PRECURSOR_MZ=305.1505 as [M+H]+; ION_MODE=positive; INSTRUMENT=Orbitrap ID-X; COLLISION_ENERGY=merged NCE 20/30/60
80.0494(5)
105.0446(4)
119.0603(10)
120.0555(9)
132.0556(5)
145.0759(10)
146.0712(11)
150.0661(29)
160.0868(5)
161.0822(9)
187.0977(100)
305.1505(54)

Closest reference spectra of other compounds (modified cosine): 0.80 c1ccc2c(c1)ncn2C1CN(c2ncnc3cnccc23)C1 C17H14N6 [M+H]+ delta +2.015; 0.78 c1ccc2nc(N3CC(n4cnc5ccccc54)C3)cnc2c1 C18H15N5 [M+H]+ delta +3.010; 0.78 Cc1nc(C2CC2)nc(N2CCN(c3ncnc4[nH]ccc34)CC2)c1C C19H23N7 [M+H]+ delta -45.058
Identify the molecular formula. C17H16N6
Which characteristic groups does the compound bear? benzene ring; imidazole; pyrazole
Can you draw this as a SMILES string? Cc1cc2c(N3CC(n4cnc5ccccc54)C3)nccn2n1
